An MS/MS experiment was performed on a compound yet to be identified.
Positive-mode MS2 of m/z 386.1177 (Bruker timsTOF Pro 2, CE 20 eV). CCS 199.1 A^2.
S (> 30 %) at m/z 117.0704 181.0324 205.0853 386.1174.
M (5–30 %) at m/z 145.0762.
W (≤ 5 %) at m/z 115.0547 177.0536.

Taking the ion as [M+H]+, the neutral mass is 386.1177 - 1.0073 = 385.1104 Da.
Taking C19H19N3O4S from the 134 candidates at 10 ppm (+2.1 ppm error, RDBE 12).
Fragment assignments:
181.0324 C9H9O2S+, loss of C10H11N3O2
145.0762 C9H9N2+, loss of C10H11NO4S
117.0704 C9H9+, loss of C10H11N3O4S
Top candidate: N-[5-(4-ethoxyphenyl)-1,3,4-oxadiazol-2-yl]-2,3-dihydro-1H-indene-5-sulfonamide, C19H19N3O4S, SMILES CCOc1ccc(-c2nnc(NS(=O)(=O)c3ccc4c(c3)CCC4)o2)cc1
